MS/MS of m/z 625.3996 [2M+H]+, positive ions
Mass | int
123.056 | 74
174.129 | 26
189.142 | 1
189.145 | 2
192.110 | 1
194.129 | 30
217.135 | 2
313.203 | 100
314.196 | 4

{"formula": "C18H24N4O", "fragments": "313.203 C18H25N4O+; 194.129 C10H16N3O+; 123.056 C6H7N2O+", "rdbe": "9", "smiles": "CCC1CN(C)c2ccccc2CN1C(=O)c1cn(C)nc1C", "instrument": "Bruker timsTOF Pro 2", "collision_energy": "stepped 20/40/60 eV", "ccs": "237.1"}
